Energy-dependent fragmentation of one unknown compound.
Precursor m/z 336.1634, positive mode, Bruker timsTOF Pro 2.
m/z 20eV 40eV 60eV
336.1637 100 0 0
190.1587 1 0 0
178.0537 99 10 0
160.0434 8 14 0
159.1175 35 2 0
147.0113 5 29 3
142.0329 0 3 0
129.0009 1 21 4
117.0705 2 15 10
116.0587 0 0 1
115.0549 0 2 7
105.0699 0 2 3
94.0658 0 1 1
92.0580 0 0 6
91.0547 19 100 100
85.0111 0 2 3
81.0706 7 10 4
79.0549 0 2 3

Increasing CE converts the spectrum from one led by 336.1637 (C18H26NO3S+) to one led by 91.0547 (C7H7+).
Adduct: [M+H]+
Formula: C18H25NO3S
Name: N-methyl-1,1-dioxo-N-(4-phenylcyclohexyl)-1lambda6-thiolane-3-carboxamide
Smiles: C1CS(=O)(=O)CC1C(=O)N(C)C1CCC(c2ccccc2)CC1
